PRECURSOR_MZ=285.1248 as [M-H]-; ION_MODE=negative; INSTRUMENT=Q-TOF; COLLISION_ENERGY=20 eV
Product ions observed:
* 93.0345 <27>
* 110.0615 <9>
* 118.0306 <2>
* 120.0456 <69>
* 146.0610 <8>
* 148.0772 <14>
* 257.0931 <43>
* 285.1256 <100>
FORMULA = C16H18N2O3
SMILES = Cc1noc(C)c1CC(=O)NC1CCOc2ccccc21
